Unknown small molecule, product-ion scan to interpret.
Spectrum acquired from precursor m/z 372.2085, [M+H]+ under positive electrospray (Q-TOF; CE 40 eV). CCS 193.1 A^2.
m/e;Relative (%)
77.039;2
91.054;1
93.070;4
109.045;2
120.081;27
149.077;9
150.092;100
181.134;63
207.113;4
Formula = C21H26FN3O2
Smiles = COc1c(C)cnc(CN(C)C(=O)NC2CCCc3ccc(F)cc32)c1C
